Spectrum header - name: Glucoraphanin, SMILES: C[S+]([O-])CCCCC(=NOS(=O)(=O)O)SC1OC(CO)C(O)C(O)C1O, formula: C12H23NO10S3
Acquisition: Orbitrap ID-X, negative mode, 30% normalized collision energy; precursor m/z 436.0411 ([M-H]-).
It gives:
• picco 74.9908: 0.18 "C2H3OS-"
• picco 79.9572: 0.08 "O3S-"
• picco 95.9522: 0.30 "O4S-"
• picco 96.9600: 1.00 "HO4S-"
• picco 178.0178: 0.29 "C5H8NO4S-"
• picco 194.0310: 0.03
• picco 195.0329: 0.04 "C6H11O5S-"
• picco 259.0121: 0.05
• picco 274.9897: 0.03
• picco 372.0417: 0.34 "C11H18NO9S2-"
• picco 421.0162: 0.05 "C11H19NO10S3-"
• picco 436.0398: 0.22 "C12H22NO10S3-"
